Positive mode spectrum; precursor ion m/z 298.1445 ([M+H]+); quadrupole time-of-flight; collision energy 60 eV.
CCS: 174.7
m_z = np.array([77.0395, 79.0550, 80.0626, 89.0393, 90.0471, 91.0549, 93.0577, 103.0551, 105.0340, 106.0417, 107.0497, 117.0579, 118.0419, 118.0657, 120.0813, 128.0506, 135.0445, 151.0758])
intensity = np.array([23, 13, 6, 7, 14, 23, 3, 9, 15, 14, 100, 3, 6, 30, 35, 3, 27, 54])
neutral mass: 297.1365
formula: C18H19NO3
smiles: COc1ccc(CC(=O)N2CCc3ccccc32)cc1OC
